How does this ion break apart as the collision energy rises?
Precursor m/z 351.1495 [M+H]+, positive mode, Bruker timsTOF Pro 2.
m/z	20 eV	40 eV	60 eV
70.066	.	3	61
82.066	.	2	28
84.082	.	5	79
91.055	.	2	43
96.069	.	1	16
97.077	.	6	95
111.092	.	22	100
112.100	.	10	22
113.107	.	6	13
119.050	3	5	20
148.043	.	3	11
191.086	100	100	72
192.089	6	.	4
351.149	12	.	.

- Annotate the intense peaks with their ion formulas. 148.043 C5H10NO2S+; 113.107 C6H13N2+; 112.100 C6H12N2+; 111.092 C6H11N2+; 97.077 C5H9N2+; 96.069 C5H8N2+; 91.055 C7H7+; 84.082 C5H10N+
- Identify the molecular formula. C16H22N4O3S
- Please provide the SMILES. Cc1ccccc1-c1nc(CN2CCN(S(C)(=O)=O)C(C)C2)no1
